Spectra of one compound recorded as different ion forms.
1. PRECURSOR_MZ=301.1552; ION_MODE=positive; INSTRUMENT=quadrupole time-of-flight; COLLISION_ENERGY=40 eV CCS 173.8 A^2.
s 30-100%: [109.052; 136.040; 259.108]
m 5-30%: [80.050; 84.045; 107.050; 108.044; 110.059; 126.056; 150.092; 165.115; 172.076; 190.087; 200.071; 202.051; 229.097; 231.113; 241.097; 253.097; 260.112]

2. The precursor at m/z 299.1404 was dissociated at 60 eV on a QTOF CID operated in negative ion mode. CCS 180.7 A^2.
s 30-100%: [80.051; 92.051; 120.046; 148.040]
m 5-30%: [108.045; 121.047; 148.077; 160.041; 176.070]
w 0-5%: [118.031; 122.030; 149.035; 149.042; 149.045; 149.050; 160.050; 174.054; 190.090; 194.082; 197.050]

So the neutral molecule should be 300.1479 from 301.1552 as [M+H]+, 300.1477 from 299.1404 as [M-H]-.
Formula	C17H20N2O3
Fragments	from the [M+H]+ precursor, 259.108 C14H15N2O3+; 150.092 C9H12NO+; 136.040 C7H6NO2+; 109.052 C6H7NO+; 80.050 C5H6N+
Smiles	Cc1cc(O)c(C(C)C)cc1NC(=O)c1ccn(C)c(=O)c1
